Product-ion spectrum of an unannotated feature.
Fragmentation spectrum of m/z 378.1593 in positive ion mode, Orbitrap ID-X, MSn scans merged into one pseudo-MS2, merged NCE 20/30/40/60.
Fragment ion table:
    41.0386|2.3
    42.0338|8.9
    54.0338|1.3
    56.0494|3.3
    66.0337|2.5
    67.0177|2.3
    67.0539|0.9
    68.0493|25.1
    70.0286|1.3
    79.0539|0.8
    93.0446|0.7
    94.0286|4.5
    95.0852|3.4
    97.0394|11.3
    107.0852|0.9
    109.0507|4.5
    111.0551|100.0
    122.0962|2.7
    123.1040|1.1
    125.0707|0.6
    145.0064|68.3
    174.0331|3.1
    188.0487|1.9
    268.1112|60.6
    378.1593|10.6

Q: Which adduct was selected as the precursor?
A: [M+H]+
Q: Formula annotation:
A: C17H23N5O3S
Q: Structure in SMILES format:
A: Cc1ccnc(OCC23CCCC2CN(S(=O)(=O)c2cnn(C)c2)C3)n1
